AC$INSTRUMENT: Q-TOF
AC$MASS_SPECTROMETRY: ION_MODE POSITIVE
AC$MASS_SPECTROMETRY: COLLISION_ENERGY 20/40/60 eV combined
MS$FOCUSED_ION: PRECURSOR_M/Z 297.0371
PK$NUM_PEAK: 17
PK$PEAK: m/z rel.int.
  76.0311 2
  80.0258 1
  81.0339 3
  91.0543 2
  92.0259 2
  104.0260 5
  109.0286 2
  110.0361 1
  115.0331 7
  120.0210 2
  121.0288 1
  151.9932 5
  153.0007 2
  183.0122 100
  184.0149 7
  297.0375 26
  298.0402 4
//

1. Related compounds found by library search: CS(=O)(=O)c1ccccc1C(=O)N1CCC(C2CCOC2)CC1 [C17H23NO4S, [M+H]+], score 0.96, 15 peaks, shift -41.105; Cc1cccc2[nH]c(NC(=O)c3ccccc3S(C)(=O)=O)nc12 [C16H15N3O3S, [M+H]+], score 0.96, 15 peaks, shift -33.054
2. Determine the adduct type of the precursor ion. [M+H]+
3. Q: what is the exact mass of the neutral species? 296.0289
4. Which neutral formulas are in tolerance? C12H12N2O3S2 (+3.0 ppm), C9H8ClF3N4O2 (+3.5 ppm), C8H16F3O2PS2 (+5.7 ppm), C16H8O6 (-7.6 ppm); 73 CHNOPSFCl formulas within 10 ppm
5. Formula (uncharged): C12H12N2O3S2
6. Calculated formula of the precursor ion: C12H13N2O3S2+
7. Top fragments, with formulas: 183.0122 C8H7O3S+; 151.9932 C7H4O2S+; 115.0331 C4H7N2S+; 104.0260 C7H4O+
8. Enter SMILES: c1cccc(S(C)(=O)=O)c1C(=O)N=c1sccn1C
